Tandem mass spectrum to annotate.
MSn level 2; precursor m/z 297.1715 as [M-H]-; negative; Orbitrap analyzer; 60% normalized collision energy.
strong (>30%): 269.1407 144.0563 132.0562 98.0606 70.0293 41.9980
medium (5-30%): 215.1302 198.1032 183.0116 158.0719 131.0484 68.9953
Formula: C17H22N4O
Smiles: C1(NC(=O)C2CCC2)CCN(c2nc3ccccc3[nH]2)CC1
